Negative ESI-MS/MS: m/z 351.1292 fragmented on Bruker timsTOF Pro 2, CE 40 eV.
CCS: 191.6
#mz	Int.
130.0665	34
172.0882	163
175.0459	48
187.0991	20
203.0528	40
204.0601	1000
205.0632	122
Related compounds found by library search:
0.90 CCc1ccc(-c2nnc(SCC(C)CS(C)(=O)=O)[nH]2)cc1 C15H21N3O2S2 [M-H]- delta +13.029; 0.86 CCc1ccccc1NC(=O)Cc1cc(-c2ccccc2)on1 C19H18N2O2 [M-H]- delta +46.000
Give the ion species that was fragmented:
[M-H]-
Formula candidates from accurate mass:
C19H20N4OS (+2.0 ppm), C16H18F6N2 (-2.7 ppm), C12H17FN10S (+6.4 ppm), C12H22F5N2O2P (+7.3 ppm), C16H16N8O2 (-8.9 ppm); 77 CHNOPSFCl formulas within 10 ppm
What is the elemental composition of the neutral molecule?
C19H20N4OS
Can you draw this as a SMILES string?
CCc1ccc(-c2nnc(SC(Cc3ccccc3)C(N)=O)[nH]2)cc1
